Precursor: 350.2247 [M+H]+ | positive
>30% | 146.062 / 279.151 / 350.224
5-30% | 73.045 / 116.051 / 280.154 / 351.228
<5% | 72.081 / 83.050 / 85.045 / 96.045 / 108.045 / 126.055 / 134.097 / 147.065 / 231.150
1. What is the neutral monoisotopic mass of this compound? 349.2166
2. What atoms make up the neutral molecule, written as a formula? C19H28FN3O2
3. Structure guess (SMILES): Cc1ccc(C(CNC(=O)N2CCC(F)(CO)C2)N2CCCC2)cc1
4. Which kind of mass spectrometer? Bruker timsTOF Pro 2
5. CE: 20/40/60 eV combined
6. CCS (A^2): 188.7
